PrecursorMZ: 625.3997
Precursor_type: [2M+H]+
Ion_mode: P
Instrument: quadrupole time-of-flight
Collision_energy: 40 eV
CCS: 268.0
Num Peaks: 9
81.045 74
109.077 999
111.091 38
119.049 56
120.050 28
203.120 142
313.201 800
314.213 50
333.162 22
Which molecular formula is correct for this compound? C18H24N4O
In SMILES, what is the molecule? CCn1nccc1CN1CCN(C(=O)c2ccc(C)cc2)CC1
